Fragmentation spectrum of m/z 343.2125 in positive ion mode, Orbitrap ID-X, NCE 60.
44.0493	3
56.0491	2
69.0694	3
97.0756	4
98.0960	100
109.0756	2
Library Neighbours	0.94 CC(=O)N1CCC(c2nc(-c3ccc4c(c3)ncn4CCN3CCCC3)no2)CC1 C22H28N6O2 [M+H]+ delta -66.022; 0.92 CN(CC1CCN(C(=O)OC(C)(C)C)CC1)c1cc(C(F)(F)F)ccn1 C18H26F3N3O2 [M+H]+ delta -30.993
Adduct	[M+H]+
Formula	C19H26N4O2
Precursor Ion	C19H27N4O2+
Fragments	98.0960 C6H12N+; 97.0756 C5H9N2+
Smiles	CCc1nccn1CC1CCN(C(=O)Nc2ccccc2OC)CC1
